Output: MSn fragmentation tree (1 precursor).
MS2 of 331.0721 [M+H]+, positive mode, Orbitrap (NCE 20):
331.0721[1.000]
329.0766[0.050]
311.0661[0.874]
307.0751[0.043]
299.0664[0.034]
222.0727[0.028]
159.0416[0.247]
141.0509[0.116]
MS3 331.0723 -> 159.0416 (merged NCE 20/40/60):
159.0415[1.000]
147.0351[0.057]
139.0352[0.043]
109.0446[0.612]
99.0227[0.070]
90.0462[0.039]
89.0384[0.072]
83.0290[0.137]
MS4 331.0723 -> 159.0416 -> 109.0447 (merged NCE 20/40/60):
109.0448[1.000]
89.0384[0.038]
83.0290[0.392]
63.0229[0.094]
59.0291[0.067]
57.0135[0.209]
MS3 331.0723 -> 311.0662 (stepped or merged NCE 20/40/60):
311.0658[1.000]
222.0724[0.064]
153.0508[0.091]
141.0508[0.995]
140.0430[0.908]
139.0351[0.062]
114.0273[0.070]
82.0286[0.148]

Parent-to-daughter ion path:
C14H14F3N2O2S+ -(C6H8N2O2S)-> C8H6F3+ -(CF2)-> C7H6F+
C14H14F3N2O2S+ -(FH)-> C14H13F2N2O2S+
Which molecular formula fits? C14H13F3N2O2S. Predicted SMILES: Cn1c(SCc2cccc(C(F)(F)F)c2)cc(=O)n(C)c1=O.
